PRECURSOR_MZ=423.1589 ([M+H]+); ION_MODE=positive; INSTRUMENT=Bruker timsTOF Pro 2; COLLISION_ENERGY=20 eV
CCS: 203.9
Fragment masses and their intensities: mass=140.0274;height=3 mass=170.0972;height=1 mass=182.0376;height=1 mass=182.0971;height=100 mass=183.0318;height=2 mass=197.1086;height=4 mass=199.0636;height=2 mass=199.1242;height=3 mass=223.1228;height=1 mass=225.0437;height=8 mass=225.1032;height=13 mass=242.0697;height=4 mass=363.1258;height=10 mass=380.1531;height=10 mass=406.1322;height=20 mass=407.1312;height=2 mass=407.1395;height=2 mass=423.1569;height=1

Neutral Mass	422.1510
Candidate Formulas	C23H23ClN4O2 (+1.6 ppm), C11H29ClFN8O2PS (-6.7 ppm), C18H21ClF2N8 (-7.0 ppm); 192 CHNOPSFCl formulas within 10 ppm
Formula	C23H23ClN4O2
Rdbe	14
Smiles	C1C=C(c2c[nH]c3ccccc23)CCN1C(=O)CC(NC(N)=O)c1ccccc1Cl
